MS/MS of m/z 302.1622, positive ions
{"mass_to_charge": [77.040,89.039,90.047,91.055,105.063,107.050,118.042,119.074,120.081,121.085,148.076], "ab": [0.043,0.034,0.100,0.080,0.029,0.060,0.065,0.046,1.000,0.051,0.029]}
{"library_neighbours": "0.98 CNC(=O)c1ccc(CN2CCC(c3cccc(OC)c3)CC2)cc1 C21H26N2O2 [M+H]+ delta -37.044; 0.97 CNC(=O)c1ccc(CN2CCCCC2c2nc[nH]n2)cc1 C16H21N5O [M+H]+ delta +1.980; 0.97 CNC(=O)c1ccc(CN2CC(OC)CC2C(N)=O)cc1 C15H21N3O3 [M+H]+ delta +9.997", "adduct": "[M+H]+", "neutral_mass": "301.1539", "formula": "C15H19N5O2", "groups": "amide, tertiary amine, benzene ring, morpholine", "smiles": "CNC(=O)c1ccc(CN2CCOCC2c2nc[nH]n2)cc1", "instrument": "Bruker timsTOF Pro 2", "collision_energy": "60 eV", "ccs": "174.6"}
